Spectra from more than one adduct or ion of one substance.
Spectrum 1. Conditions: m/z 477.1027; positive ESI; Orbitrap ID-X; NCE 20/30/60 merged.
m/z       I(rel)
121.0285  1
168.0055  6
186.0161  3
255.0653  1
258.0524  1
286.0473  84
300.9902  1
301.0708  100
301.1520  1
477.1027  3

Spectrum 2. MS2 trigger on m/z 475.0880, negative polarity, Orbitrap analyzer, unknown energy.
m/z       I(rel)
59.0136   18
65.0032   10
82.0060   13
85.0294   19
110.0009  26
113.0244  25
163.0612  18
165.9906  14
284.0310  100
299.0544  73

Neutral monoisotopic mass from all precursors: 476.0954 from 477.1027 as [M+H]+, 476.0953 from 475.0880 as [M-H]-.
{"formula": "C22H20O12", "fragments": "from the [M-H]- precursor, 299.0544 C16H11O6-, 284.0310 C15H8O6-, 113.0244 C5H5O3-, 110.0009 C5H2O3-, 85.0294 C4H5O2-", "class": "Phenylpropanoids and polyketides > Flavonoids > Flavonoid glycosides", "name": "6-O-Methylscutellarin", "smiles": "COc1c(OC2OC(C(=O)O)C(O)C(O)C2O)cc2oc(-c3ccc(O)cc3)cc(=O)c2c1O"}
